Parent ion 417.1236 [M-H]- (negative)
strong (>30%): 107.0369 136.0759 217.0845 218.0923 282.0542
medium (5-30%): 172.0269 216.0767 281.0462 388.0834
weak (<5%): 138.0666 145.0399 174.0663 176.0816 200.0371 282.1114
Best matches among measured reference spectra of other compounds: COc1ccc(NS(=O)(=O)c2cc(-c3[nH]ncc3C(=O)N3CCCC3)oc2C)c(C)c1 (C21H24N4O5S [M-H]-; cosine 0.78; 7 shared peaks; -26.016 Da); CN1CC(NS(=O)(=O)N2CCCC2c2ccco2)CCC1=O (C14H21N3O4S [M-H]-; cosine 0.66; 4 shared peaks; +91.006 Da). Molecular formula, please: C19H22N4O5S. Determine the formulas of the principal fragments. 388.0834 C17H16N4O5S-, 282.0542 C11H12N3O4S-, 138.0666 C6H8N3O-. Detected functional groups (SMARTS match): amide; aniline nitrogen; sulfonamide; benzene ring; furan; pyrazole. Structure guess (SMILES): CCOc1ccc(NS(=O)(=O)c2cc(-c3[nH]ncc3C(=O)N(C)C)oc2C)cc1. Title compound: 5-{4-[(4-ETHOXYPHENYL)SULFAMOYL]-5-METHYLFURAN-2-YL}-N,N-DIMETHYL-1H-PYRAZOLE-4-CARBOXAMIDE. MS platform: Orbitrap ID-X. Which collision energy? NCE 45%.
